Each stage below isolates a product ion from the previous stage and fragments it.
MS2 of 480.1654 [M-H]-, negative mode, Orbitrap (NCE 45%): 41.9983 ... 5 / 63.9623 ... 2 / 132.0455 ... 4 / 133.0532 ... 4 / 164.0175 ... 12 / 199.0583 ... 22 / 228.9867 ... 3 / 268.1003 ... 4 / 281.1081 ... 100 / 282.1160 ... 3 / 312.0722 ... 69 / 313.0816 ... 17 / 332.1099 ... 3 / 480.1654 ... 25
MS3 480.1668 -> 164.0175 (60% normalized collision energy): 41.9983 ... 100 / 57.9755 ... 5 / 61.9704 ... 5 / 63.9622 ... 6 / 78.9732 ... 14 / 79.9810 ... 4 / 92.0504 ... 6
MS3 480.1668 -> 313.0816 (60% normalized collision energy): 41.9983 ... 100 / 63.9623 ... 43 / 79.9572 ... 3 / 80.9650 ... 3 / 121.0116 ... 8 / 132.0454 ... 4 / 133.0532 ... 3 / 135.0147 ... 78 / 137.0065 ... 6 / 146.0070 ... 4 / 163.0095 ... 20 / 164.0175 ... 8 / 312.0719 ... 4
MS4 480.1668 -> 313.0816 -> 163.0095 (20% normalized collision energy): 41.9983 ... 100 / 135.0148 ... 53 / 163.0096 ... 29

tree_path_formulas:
C27H30NO3S2- -(C19H24O2S)-> C8H6NOS-
C27H30NO3S2- -(C13H11)-> C14H19NO3S2- -(C6H14O2S)-> C8H5NOS-
Assigned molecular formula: C27H31NO3S2. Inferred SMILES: CCCCCCS(=O)(=O)NC(=O)c1ccc(CSCc2ccc(-c3ccccc3)cc2)cc1.
